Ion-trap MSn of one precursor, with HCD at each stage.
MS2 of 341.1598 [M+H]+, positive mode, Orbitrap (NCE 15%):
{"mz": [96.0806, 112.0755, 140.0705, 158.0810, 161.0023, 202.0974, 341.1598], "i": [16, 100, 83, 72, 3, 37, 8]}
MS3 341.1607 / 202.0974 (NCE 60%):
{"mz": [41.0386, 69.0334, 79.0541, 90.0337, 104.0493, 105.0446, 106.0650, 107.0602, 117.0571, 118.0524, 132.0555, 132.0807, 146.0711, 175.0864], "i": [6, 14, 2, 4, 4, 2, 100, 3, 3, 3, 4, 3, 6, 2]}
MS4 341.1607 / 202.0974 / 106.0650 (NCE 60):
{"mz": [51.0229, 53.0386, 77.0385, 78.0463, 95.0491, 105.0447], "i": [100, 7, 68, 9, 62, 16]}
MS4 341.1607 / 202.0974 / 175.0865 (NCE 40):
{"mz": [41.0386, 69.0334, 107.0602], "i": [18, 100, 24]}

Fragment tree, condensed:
C18H21N4O3+, minus C7H9NO2 gives C11H12N3O+, minus C4H4N2O gives C7H8N+
C18H21N4O3+, minus C7H9NO2 gives C11H12N3O+, minus CHN gives C10H11N2O+
{"formula": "C18H20N4O3", "smiles": "CNC(=O)C1(c2nc(-c3ccc(N4CCCC4=O)cc3)no2)CCC1"}
